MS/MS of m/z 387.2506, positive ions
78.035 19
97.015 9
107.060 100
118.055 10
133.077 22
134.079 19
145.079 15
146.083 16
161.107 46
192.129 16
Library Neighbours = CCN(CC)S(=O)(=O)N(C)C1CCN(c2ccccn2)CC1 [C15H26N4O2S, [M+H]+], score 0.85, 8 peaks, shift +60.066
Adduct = [M+H]+
Neutral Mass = 386.2430
Formula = C20H30N6O2
Smiles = CN(C)CC(=O)N1CCC2C(C1)NC(=O)N2C1CCN(c2ccccn2)CC1
Name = 5-[2-(dimethylamino)acetyl]-1-[1-(pyridin-2-yl)piperidin-4-yl]-octahydro-1H-imidazo[4,5-c]pyridin-2-one
Instrument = Bruker timsTOF Pro 2
Collision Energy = 60 eV
Ccs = 189.1
